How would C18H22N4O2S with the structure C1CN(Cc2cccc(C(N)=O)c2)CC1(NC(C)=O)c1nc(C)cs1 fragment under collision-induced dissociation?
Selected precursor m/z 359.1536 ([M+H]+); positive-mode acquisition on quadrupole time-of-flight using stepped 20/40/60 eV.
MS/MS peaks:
> 30 % at m/z 134.061 [C8H8NO+], 300.118 [C16H18N3OS+], 359.154 [C18H23N4O2S+].
5–30 % at m/z 79.055 [C6H7+], 100.022 [C4H6NS+], 106.066 [C7H8N+], 165.049 [C8H9N2S+].
≤ 5 % at m/z 77.039 [C6H5+], 91.055 [C7H7+], 116.050 [C8H6N+], 119.050 [C8H7O+], 138.038 [C7H8NS+], 166.056 [C8H10N2S+], 201.103 [C12H13N2O+], 209.075 [C10H13N2OS+], 255.096 [C15H15N2S+], 283.091 [C16H15N2OS+], 317.144 [C16H21N4OS+].
Collision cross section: 187.7
